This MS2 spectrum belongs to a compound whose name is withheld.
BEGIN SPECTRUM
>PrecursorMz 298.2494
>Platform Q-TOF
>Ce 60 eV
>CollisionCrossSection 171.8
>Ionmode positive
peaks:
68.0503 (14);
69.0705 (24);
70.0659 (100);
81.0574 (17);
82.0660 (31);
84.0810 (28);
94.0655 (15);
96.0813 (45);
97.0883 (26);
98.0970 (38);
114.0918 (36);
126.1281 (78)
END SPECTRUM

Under [M+H]+, neutral M equals 298.2494 - 1.0073 = 297.2421 Da.
There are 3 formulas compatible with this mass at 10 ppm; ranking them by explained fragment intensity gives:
C16H31N3O2 +1.7 ppm, 57%
C9H28FN9O +6.9 ppm, 4%
C14H30F3N3 +9.9 ppm, 0%
The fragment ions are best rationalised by C16H31N3O2 (delta +1.7 ppm, RDBE 3).
Diagnostic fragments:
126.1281 C8H16N+, loss of C8H16N2O2
114.0918 C6H12NO+, loss of C10H20N2O
98.0970 C6H12N+, loss of C10H20N2O2
96.0813 C6H10N+, loss of C10H22N2O2
84.0810 C5H10N+, loss of C11H22N2O2; tetrahydropyridinium (piperidine type)
82.0660 C5H8N+, loss of C11H24N2O2
70.0659 C4H8N+, loss of C12H24N2O2
Conclusion: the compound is CCN1CCC(N(C)C(=O)CNCC2CCCO2)C(C)C1, formula C16H31N3O2.
